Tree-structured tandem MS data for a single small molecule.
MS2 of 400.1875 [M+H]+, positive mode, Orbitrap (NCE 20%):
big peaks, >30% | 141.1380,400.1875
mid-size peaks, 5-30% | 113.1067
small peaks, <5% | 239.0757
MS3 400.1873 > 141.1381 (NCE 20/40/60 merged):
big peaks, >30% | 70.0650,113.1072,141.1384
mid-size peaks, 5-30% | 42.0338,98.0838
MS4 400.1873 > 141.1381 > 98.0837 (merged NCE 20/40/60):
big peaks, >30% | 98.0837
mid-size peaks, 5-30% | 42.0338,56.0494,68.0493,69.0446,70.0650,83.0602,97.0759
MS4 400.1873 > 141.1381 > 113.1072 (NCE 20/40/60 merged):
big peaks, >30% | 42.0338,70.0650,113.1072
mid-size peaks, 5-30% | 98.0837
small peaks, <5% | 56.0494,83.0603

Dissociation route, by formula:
C22H30N3S2+ -(C14H13NS2)-> C8H17N2+ -(C3H7)-> C5H10N2+
C22H30N3S2+ -(C14H13NS2)-> C8H17N2+ -(C2H4)-> C6H13N2+
formula: C22H29N3S2
name: thiethylperazine
smiles: CCSc1ccc2c(c1)N(CCCN1CCN(C)CC1)c1ccccc1S2
